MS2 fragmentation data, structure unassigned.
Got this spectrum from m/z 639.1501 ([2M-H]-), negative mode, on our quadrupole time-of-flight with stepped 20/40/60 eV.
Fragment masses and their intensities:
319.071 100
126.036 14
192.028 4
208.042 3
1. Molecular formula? C13H12F4N2O3
2. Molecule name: N-(5-fluoro-2-hydroxyphenyl)-5-oxo-1-(2,2,2-trifluoroethyl)pyrrolidine-3-carboxamide
3. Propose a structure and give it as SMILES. O=C(Nc1cc(F)ccc1O)C1CC(=O)N(CC(F)(F)F)C1
